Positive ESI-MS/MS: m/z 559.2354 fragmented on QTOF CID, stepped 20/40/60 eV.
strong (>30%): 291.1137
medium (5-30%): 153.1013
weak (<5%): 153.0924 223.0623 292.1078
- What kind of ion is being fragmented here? [2M+Na]+
- Elemental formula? C13H17FN2O3
- State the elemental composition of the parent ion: C26H34F2N4NaO6+
- functional_groups: amide; phenol; benzene ring; aryl fluoride
- Elucidated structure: c1(F)cccc(O)c1C(=O)NCCC(=O)NCCC
